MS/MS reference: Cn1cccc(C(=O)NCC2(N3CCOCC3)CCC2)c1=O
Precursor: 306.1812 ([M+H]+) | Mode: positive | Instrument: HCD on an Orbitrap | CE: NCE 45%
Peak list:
88.0756 5 C4H10NO+
126.0912 4 C7H12NO+
135.0551 5 C7H7N2O+
136.0392 93 C7H6NO2+
153.0657 2 C7H9N2O2+
154.0497 100
154.1224 6 C9H16NO+
201.1019 7 C12H13N2O+
219.1126 8 C12H15N2O2+
